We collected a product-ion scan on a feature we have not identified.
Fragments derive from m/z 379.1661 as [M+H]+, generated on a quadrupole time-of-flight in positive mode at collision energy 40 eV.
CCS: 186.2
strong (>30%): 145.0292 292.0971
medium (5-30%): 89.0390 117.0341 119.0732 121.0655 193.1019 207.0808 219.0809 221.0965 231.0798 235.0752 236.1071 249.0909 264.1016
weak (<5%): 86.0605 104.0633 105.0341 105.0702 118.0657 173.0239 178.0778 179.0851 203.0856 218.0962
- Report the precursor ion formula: C22H23N2O4+
- Assigned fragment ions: 292.0971 C18H14NO3+; 264.1016 C17H14NO2+; 236.1071 C16H14NO+; 145.0292 C9H5O2+; 117.0341 C8H5O+
- Which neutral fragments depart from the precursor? C4H9NO (morpholine) to 292.0971
- What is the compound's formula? C22H22N2O4
- Compound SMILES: O=C(NCc1cccc(CN2CCOCC2)c1)c1cc2ccccc2c(=O)o1
- Exam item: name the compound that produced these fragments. N-({3-[(morpholin-4-yl)methyl]phenyl}methyl)-1-oxo-1H-isochromene-3-carboxamide
